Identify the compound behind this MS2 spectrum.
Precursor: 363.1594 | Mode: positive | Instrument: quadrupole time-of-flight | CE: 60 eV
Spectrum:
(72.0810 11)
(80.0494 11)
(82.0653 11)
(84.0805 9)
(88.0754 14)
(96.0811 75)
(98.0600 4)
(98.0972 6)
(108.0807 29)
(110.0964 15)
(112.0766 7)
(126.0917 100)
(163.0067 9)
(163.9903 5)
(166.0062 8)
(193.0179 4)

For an [M+H]+ ion, the uncharged species has mass 363.1594 - 1.0073 = 362.1521 Da.
Taking C18H23ClN4O2 from the 86 candidates at 10 ppm (+3.2 ppm error, RDBE 9).
Peak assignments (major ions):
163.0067 C8H4ClN2+, loss of C10H20N2O2
126.0917 C7H12NO+, loss of C11H12ClN3O
110.0964 C7H12N+, loss of C11H12ClN3O2
108.0807 C7H10N+, loss of C11H14ClN3O2
96.0811 C6H10N+, loss of C12H14ClN3O2
84.0805 C5H10N+, loss of C13H14ClN3O2; tetrahydropyridinium (piperidine type)
82.0653 C5H8N+, loss of C13H16ClN3O2
80.0494 C5H6N+, loss of C13H18ClN3O2
72.0810 C4H10N+, loss of C14H14ClN3O2
In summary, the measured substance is CCN1CCC2OCCN(Cc3nc4ccc(Cl)cc4c(=O)[nH]3)C2C1, of composition C18H23ClN4O2.
